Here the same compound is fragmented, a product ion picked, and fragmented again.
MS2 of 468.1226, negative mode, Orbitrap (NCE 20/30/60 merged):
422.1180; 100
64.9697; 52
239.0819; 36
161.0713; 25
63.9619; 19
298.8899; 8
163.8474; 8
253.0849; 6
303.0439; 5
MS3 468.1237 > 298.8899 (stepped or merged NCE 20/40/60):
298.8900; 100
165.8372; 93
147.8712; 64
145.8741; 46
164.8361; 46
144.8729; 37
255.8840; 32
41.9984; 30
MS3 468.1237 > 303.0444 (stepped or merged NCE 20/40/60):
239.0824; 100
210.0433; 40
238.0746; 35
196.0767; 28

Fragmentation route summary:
C23H22N3O6S- -(C9H11NO2)-> C14H11N2O4S-
adduct	[M+HCOO]-
formula	C22H21N3O4S
smiles	CCN1C(=O)c2cc(S(=O)(=O)NCc3cccc(C)c3)ccc2Oc2cccnc21
